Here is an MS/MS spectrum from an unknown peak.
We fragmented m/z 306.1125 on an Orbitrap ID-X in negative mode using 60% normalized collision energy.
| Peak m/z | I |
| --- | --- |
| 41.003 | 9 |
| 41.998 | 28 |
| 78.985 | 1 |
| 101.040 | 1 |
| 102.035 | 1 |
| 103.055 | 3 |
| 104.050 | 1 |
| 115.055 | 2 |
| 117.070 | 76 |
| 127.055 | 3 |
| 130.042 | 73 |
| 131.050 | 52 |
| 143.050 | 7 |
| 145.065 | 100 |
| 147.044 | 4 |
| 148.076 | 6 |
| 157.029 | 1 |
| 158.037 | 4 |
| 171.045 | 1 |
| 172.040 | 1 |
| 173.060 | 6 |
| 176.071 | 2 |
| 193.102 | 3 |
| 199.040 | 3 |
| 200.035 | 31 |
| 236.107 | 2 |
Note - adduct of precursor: [M-H]-. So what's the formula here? C19H17NO3. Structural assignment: c1cccc(CN2C(=O)C(O)=C(C(C)=O)C2c2ccccc2)c1.
